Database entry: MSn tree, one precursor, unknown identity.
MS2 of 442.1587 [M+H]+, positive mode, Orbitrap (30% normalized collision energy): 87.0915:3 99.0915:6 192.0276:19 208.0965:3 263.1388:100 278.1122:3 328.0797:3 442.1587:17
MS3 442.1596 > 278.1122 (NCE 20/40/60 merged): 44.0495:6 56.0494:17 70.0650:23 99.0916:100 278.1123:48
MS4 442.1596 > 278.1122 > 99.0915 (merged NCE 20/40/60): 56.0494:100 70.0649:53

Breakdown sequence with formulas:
C23H25FN3O3S+ -(C9H8O3)-> C14H17FN3S+ -(C9H6FNS)-> C5H11N2+
Q: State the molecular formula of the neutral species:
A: C23H24FN3O3S
Q: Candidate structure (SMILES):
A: COc1ccccc1OCC(=O)N1CCN(Cc2nc(-c3ccc(F)cc3)cs2)CC1
